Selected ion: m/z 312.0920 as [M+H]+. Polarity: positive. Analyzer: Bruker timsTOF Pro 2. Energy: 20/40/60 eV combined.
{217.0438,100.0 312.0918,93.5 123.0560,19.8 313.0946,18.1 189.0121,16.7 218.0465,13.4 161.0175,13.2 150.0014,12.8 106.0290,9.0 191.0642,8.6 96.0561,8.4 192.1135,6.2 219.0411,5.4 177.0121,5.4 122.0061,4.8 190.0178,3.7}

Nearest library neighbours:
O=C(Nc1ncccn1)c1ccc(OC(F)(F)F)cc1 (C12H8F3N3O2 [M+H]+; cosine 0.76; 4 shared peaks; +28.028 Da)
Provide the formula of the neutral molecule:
C15H13N5OS
Product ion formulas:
217.0438 C11H9N2OS+, 191.0642 C10H11N2S+, 189.0121 C9H5N2OS+, 177.0121 C8H5N2OS+, 161.0175 C8H5N2S+, 96.0561 C4H6N3+
Assigned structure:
Nc1nccnc1C(=O)Nc1ccc2nc(C3CC3)sc2c1
